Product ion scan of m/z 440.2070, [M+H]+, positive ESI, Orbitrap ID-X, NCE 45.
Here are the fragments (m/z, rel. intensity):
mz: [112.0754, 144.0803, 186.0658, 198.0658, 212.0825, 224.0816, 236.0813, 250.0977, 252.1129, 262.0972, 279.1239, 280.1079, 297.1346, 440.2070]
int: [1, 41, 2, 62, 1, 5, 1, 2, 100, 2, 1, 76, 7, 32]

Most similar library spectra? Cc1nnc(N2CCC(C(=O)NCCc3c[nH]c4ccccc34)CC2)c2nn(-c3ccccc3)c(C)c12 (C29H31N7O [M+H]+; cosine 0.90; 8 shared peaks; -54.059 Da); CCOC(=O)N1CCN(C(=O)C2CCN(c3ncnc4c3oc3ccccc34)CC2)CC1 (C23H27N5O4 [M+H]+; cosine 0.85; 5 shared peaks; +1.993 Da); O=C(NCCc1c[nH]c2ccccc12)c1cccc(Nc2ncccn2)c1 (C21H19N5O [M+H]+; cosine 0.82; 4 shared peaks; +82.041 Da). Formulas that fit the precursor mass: C13H27ClF5N9 (-0.2 ppm), C16H31F2N7OS2 (-0.5 ppm), C15H27F2N7O6 (+1.4 ppm), C22H30FNO7 (-2.1 ppm), C26H25N5O2 (-2.5 ppm); 63 CHNOPSFCl formulas within 5 ppm. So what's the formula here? C26H25N5O2. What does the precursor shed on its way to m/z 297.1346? C10H9N. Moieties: amide, benzene ring, indole, piperidine, furan, pyrimidine. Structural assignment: O=C(NCCc1c[nH]c2ccccc12)C1CCN(c2ncnc3c2oc2ccccc23)CC1.
